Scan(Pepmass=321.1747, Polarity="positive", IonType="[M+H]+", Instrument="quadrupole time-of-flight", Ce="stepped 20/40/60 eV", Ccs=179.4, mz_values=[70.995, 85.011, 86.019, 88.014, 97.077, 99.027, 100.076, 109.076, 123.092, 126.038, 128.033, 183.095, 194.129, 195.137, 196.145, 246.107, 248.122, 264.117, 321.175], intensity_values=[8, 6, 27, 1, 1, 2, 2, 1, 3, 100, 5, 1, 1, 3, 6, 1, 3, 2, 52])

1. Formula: C16H24N4OS
2. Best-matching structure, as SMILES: Cc1nc(Cn2nc(C)c(C3COCCN3C)c2C)sc1C
